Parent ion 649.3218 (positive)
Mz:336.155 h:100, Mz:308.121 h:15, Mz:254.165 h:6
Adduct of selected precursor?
[2M+Na]+
Elemental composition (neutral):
C15H19N7O
Structure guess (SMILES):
C1CCC1(NC(=O)c1ccnc(N2CCCC2)n1)c1nnc[nH]1
MS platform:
Bruker timsTOF Pro 2
Energy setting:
60 eV
Collision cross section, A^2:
264.5
